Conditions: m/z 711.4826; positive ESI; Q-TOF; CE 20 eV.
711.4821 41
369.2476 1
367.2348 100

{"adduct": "[2M+Na]+", "formula": "C21H32N2O2"}
